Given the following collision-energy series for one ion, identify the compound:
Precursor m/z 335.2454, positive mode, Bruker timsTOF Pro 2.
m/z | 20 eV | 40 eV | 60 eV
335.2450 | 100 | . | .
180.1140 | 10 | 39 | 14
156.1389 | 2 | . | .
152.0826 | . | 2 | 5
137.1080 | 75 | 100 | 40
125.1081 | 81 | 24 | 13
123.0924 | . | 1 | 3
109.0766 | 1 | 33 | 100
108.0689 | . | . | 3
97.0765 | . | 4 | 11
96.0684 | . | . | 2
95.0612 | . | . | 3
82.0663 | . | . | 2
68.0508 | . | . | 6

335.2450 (C18H31N4O2+) dominates at low energy and 109.0766 (C6H9N2+) at high energy.
{"adduct": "[M+H]+", "fragments": "180.1140 C9H14N3O+; 137.1080 C8H13N2+; 125.1081 C7H13N2+; 109.0766 C6H9N2+; 97.0765 C5H9N2+", "formula": "C18H30N4O2", "smiles": "CCOC1CC(NC(=O)NCc2c(C)nn(CC)c2C)C12CCC2"}
